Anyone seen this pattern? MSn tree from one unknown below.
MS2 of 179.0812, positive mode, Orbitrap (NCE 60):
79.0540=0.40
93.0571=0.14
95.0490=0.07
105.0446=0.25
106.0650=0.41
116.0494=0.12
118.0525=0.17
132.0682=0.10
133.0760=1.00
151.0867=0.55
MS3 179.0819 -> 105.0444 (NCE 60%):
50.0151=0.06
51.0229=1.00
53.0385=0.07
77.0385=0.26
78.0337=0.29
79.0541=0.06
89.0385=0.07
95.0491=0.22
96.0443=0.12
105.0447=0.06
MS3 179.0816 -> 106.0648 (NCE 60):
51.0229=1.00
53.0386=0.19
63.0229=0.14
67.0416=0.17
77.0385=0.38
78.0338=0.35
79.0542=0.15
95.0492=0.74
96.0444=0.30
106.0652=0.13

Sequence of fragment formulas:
C9H11N2O2+ -(C3H6O2)-> C6H5N2+
C9H11N2O2+ -(C2H3NO2)-> C7H8N+
ADDUCT: [M+H]+
FORMULA: C9H10N2O2
SMILES: O=C(O)c1ccc2c(n1)CCCN2
NAME: 5,6,7,8-tetrahydro-1,5-naphthyridine-2-carboxylic acid
